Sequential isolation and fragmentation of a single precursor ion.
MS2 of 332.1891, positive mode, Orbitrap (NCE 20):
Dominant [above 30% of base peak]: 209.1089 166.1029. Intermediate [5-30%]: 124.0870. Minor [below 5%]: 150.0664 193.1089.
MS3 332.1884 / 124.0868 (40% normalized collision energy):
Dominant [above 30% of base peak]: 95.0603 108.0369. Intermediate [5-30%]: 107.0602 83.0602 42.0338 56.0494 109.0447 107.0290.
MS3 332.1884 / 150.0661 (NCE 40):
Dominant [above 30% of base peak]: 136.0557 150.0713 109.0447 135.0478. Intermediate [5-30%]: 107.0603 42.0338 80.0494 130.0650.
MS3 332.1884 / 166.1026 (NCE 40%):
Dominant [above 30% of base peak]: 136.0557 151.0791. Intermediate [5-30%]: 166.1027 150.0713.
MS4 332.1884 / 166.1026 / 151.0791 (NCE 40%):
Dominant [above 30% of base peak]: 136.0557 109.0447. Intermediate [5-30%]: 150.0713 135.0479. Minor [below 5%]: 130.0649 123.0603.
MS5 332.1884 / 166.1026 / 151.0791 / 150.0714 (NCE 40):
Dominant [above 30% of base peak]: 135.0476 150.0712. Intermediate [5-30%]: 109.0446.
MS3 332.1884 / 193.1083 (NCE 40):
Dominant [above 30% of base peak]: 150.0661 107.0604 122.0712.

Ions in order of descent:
C17H23FN5O+, minus C11H13FN2O gives C6H10N3+
C17H23FN5O+, minus C10H15FN2 gives C7H8N3O+
C17H23FN5O+, minus C7H10N4O gives C10H13FN+, minus CH3 gives C9H10FN+, minus H gives C9H9FN+
C17H23FN5O+, minus C8H10FN gives C9H13N4O+
Q: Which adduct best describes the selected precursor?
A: [M+H]+
Q: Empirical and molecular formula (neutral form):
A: C17H22FN5O
Q: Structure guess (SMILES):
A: Cc1nccc(CNC(=O)NC(C)c2cc(F)ccc2N(C)C)n1
Q: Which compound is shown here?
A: 1-{1-[2-(dimethylamino)-5-fluorophenyl]ethyl}-3-[(2-methylpyrimidin-4-yl)methyl]urea
